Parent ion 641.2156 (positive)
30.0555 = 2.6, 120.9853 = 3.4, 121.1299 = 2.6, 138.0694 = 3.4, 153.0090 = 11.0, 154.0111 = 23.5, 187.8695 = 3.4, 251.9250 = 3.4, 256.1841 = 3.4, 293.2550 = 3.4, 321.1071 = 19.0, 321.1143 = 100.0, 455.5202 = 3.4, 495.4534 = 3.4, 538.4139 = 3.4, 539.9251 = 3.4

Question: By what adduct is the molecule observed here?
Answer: [2M+H]+
Question: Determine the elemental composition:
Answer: C15H17ClN4O2
Question: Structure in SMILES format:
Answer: Cc1ccc(C(=O)N2CCC(c3nc(=O)[nH][nH]3)CC2)c(Cl)c1
Question: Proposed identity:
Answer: 5-[1-(2-chloro-4-methylbenzoyl)piperidin-4-yl]-2,3-dihydro-1H-1,2,4-triazol-3-one
Question: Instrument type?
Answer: Bruker timsTOF Pro 2
Question: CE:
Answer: 20/40/60 eV combined
Question: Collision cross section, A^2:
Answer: 230.6
